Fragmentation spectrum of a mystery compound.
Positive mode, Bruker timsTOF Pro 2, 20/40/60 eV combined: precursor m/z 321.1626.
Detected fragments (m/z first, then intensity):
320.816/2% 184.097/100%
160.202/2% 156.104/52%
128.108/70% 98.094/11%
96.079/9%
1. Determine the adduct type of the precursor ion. [M+H]+
2. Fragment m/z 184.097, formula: C9H14NO3+
3. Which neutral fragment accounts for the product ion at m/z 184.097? C5H9F2NO
4. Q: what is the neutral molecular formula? C14H22F2N2O4
5. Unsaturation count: 4
6. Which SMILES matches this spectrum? COC1CCCCN(CC(=O)N2CCOCC(F)(F)C2)C1=O
